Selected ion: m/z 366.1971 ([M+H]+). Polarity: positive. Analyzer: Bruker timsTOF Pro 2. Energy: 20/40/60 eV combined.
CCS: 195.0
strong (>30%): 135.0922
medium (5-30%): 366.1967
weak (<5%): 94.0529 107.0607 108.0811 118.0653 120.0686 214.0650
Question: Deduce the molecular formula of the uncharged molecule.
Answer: C17H27N5O2S
Question: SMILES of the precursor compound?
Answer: Cc1nn(CC(C)C)c(C)c1S(=O)(=O)NCc1cn2c(n1)CCCC2
Question: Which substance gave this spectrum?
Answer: N-({5H,6H,7H,8H-imidazo[1,2-a]pyridin-2-yl}methyl)-3,5-dimethyl-1-(2-methylpropyl)-1H-pyrazole-4-sulfonamide
